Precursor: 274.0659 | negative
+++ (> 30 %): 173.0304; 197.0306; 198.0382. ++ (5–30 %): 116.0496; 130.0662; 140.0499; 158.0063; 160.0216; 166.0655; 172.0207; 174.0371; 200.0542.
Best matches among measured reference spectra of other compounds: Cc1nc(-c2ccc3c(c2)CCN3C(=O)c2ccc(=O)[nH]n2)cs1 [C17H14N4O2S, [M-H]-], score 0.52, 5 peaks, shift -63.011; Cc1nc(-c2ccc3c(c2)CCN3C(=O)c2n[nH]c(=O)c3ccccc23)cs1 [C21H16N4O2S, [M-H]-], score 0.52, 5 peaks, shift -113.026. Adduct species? [M-H]-. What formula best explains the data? C13H13N3O2S. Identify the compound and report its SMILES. O=C(O)c1cccc2c1CCCN2Cc1cnns1. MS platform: Bruker timsTOF Pro 2. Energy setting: 60 eV. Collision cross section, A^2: 167.5.
